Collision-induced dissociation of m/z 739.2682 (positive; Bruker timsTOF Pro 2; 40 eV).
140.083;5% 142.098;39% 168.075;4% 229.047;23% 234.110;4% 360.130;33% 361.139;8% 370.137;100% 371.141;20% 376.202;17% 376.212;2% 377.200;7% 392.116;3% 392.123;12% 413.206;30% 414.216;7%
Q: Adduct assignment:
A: [2M+H]+
Q: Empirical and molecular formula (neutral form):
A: C17H18F3N3O3
Q: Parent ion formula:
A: C34H37F6N6O6+
Q: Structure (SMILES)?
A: O=C1NCC2CN(C(=O)C3CC3c3ccc(OC(F)(F)F)cc3)CCN12
